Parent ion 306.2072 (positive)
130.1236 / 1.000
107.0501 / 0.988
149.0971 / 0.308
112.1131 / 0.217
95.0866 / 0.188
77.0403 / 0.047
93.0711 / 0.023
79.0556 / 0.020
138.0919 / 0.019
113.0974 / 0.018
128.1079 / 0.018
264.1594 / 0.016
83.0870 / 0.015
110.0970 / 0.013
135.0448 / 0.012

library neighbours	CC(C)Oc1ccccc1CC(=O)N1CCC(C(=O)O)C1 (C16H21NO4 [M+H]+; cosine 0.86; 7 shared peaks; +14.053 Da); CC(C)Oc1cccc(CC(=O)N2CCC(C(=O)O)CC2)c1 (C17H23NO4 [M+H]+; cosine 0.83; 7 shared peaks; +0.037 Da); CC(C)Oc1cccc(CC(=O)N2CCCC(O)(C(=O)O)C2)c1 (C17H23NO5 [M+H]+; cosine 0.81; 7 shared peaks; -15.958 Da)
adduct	[M+H]+
formula	C18H27NO3
rdbe	6
smiles	C(C)(C)Oc1cccc(CC(=O)N2CCC(CO)CC2C)c1
instrument	Bruker timsTOF Pro 2
collision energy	40 eV
ccs	181.8
